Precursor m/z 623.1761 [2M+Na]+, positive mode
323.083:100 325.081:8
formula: C16H16N2O2S
fragments: 323.083 C16H16N2NaO2S+
rdbe: 10
instrument: Bruker timsTOF Pro 2
collision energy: stepped 20/40/60 eV
ccs: 236.8
